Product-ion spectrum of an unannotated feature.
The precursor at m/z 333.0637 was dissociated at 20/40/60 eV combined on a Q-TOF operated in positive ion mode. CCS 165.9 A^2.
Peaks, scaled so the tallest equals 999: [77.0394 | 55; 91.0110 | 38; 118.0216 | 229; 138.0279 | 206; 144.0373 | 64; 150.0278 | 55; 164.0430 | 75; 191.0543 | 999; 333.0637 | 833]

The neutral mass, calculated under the [M+H]+ assumption, is 333.0637 - 1.0073 = 332.0564 Da.
Formula: C12H11F3N4O2S, +2.8 ppm, RDBE 8 (one of 98 candidates at 10 ppm).
My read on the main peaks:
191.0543 C6H6F3N4+, loss of C6H6O2S
164.0430 C5H5F3N3+, loss of C7H7NO2S
150.0278 C4H3F3N3+, loss of C8H9NO2S
144.0373 C5H4F2N3+, loss of C7H8FNO2S
138.0279 C3H3F3N3+, loss of C9H9NO2S
118.0216 C3H2F2N3+, loss of C9H10FNO2S
Structural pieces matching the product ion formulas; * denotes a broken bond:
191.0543 *N1CCn2c(nnc2C(F)(F)F)C1
138.0279 *c1nnc(C(F)(F)F)n1*
Annotated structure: 7-(benzenesulfonyl)-3-(trifluoromethyl)-5H,6H,7H,8H-[1,2,4]triazolo[4,3-a]pyrazine (C12H11F3N4O2S), O=S(=O)(c1ccccc1)N1CCn2c(nnc2C(F)(F)F)C1
